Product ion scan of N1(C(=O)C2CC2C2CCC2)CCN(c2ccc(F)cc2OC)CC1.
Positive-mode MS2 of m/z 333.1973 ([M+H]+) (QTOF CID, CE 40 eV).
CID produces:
211.1251:100[C11H16FN2O+] 168.0833:44[C9H11FNO+] 95.0862:15[C7H11+] 79.0552:9 136.0567:9[C8H7FN+] 209.1098:7[C11H14FN2O+] 105.0707:5 222.0933:5[C12H13FNO2+] 81.0709:5[C6H9+] 138.0358:4[C7H5FNO+] 154.0674:4[C8H9FNO+] 77.0395:4 93.0705:4 139.0436:4[C7H6FNO+] 140.0515:3[C7H7FNO+] 166.0680:3[C9H9FNO+] 124.0764:2
Collision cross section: 186.5
